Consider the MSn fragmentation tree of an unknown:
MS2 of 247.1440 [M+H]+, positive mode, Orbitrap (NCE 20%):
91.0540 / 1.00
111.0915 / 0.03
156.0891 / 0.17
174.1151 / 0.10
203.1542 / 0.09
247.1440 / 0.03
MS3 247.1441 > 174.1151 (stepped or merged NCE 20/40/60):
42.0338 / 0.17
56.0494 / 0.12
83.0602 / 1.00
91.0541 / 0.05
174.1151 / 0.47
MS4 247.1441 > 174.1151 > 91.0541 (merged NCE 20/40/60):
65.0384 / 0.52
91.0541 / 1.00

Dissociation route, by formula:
C14H19N2O2+ -(C3H5O2)-> C11H14N2+ -(C4H7N2)-> C7H7+
{"formula": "C14H18N2O2", "smiles": "O=C(OCc1ccccc1)N1CCNC2(CC2)C1"}
